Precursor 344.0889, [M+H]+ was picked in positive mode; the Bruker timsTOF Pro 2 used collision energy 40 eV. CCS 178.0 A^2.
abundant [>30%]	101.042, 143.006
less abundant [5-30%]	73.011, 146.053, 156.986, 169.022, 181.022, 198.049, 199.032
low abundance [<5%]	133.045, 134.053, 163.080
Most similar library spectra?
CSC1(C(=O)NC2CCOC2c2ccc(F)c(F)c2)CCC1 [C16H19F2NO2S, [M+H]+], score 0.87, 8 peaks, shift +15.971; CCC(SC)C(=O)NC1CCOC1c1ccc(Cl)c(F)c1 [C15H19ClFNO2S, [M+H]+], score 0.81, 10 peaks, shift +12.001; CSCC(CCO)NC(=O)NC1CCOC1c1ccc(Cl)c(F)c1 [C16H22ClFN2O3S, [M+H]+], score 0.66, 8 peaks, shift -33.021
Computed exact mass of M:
343.0809
Identify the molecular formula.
C16H19ClFNO2S
Report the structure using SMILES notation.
CSC1(C(=O)NC2CCOC2c2ccc(Cl)c(F)c2)CCC1
